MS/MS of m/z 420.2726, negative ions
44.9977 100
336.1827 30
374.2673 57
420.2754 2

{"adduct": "[M+HCOO]-", "neutral_mass": "375.2747", "formula": "C19H33N7O", "smiles": "CC(C)N1CCN(C2CCN(C(=O)NC3CCc4ncnn4C3)CC2)CC1", "instrument": "Orbitrap ID-X", "collision_energy": "15% (normalized)"}
